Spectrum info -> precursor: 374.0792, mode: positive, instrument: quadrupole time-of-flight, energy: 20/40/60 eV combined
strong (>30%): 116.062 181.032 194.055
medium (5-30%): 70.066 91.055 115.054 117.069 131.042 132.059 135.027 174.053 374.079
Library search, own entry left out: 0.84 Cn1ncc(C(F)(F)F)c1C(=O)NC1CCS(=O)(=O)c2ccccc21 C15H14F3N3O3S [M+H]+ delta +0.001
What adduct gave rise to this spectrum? [M+H]+
What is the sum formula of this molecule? C15H14F3N3O3S
What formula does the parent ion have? C15H15F3N3O3S+
Hydrogen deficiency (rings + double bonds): 9
Proposed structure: Cn1nc(C(F)(F)F)cc1C(=O)NC1CCS(=O)(=O)c2ccccc21
